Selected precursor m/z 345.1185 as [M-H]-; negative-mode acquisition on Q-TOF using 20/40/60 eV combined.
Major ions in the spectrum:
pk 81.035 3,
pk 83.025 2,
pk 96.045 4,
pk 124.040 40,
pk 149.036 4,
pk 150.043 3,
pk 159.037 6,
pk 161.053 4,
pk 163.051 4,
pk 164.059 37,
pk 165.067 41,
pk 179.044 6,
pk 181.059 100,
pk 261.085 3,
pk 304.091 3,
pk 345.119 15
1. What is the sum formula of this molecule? C14H17F3N4O3
2. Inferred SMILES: Cc1noc(C2CC2)c1NC(=O)N1CC(=O)N(CCC(F)(F)F)C1
